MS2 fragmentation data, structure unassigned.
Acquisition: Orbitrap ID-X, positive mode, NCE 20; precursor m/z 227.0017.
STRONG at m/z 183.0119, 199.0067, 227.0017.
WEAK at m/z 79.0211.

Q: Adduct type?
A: [M+H]+
Q: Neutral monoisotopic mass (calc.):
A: 225.9945
Q: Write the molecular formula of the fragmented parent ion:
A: C9H5ClFN2O2+
Q: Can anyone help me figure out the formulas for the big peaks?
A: 199.0067 C8H5ClFN2O+; 183.0119 C8H5ClFN2+
Q: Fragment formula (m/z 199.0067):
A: C8H5ClFN2O+
Q: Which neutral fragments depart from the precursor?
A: CO (carbon monoxide) to 199.0067, CO2 (carbon dioxide) to 183.0119
Q: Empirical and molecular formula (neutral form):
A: C9H4ClFN2O2
Q: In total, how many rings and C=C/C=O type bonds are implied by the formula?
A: 8
Q: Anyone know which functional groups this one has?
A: carboxylic acid, benzene ring, pyrimidine, aryl fluoride, aryl chloride
Q: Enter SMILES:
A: O=C(O)c1ncc2cc(Cl)c(F)cc2n1
